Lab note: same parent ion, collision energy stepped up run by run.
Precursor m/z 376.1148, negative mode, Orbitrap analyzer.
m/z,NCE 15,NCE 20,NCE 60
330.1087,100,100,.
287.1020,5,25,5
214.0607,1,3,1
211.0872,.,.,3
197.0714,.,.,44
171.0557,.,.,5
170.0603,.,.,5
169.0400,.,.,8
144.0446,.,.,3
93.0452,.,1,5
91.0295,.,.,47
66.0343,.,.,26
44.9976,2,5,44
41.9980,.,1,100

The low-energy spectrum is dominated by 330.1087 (C16H16N3O5-), the high-energy spectrum by 41.9980 (CNO-).
{"adduct": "[M+HCOO]-", "fragments": "330.1087 C16H16N3O5-; 91.0295 C5H3N2-; 41.9980 CNO-", "formula": "C16H17N3O5", "class": "Pyrimidine nucleosides / Pyrimidine 2-deoxyribonucleosides", "smiles": "O=C(Nc1ccn(C2CC(O)C(CO)O2)c(=O)n1)c1ccccc1", "name": "N4-Benzoyl-2'-deoxycytidine"}
